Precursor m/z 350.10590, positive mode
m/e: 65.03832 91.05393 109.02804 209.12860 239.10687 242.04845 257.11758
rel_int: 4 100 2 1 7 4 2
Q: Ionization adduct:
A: [M+H]+
Q: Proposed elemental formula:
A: C17H19NO5S
Q: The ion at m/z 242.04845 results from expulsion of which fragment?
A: C7H8O
Q: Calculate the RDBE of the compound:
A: 9
Q: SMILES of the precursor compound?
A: c1cccc(CN(C)S(=O)(=O)c2ccc(OCC)c(C(=O)O)c2)c1
Q: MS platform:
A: Orbitrap ID-X
Q: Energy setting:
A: stepped or merged NCE 15/20/60
